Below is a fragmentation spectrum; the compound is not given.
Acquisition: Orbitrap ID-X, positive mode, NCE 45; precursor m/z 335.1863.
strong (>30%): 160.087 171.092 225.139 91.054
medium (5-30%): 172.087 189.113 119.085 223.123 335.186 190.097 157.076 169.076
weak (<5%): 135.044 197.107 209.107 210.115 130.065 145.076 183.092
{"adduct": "[M+H]+", "diagnostic_ions": "91.054 = benzyl/tropylium", "formula": "C20H22N4O", "rdbe": "12", "smiles": "CCC(C(=O)N1CCc2c(cnc3cc(C)nn23)C1)c1ccccc1"}
